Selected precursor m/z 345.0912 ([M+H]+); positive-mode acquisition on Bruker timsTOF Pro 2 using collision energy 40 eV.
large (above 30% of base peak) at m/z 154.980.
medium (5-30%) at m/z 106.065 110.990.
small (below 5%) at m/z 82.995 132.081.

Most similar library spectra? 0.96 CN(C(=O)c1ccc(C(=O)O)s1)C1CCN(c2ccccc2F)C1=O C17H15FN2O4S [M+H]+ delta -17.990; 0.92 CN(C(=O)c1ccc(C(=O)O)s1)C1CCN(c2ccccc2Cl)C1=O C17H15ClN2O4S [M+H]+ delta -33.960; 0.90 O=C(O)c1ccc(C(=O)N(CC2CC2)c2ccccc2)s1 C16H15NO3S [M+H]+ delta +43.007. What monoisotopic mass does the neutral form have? 344.0831. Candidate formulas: C16H14FN4O2P (+0.2 ppm), C17H16N2O4S (+2.5 ppm), C11H18ClF5O4 (+7.4 ppm), C14H12N6O5 (-8.7 ppm); 103 CHNOPSFCl formulas within 10 ppm. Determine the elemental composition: C17H16N2O4S. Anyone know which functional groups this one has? carboxylic acid, amide, lactam, benzene ring, thiophene. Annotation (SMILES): CN(C(=O)c1ccc(C(=O)O)s1)C1CCN(c2ccccc2)C1=O.
